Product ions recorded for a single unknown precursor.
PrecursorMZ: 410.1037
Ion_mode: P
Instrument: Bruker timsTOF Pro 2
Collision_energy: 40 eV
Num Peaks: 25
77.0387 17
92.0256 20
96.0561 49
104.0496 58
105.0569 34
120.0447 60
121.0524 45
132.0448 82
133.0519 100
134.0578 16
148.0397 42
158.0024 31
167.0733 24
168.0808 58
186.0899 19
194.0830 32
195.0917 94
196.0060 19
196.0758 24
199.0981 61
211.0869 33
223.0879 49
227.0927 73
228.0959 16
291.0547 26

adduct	[M+H]+
formula	C18H15N7O3S
smiles	O=C(Cn1nnc2ccccc21)Nc1ccc(S(=O)(=O)Nc2ncccn2)cc1
